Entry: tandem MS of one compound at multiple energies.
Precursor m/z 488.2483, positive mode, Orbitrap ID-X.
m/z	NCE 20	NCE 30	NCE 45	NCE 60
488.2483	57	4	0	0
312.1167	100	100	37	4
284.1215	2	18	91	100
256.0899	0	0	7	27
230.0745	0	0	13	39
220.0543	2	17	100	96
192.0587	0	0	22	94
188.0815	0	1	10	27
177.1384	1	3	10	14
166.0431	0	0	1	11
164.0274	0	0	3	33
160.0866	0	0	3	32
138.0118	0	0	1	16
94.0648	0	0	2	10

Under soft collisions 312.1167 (C17H18N3OS+) leads; under hard collisions 284.1215 (C16H18N3S+) leads.
Adduct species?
[M+H]+
Fragmentation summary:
312.1167 C17H18N3OS+, 284.1215 C16H18N3S+, 256.0899 C14H14N3S+, 230.0745 C12H12N3S+, 220.0543 C10H10N3OS+, 192.0587 C9H10N3S+, 188.0815 C10H10N3O+, 177.1384 C11H17N2+
Empirical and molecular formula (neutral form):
C28H33N5OS
Proposed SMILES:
Cc1ccc(Sc2nccnc2N2CCCC(C(=O)N3CCN(c4cccc(C)c4)CC3)C2)cc1
Name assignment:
2-{3-[4-(3-METHYLPHENYL)PIPERAZINE-1-CARBONYL]PIPERIDIN-1-YL}-3-[(4-METHYLPHENYL)SULFANYL]PYRAZINE
